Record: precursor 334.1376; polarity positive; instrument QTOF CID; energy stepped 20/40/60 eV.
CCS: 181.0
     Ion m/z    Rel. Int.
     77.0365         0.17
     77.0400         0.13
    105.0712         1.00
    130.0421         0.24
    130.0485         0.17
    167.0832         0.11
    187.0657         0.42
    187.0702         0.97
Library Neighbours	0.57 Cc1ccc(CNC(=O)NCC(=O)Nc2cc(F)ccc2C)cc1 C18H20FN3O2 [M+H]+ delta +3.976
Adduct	[M+H]+
Formula	C17H17F2N3O2
Smiles	Cc1ccc(CNC(=O)NCC(=O)Nc2ccc(F)c(F)c2)cc1
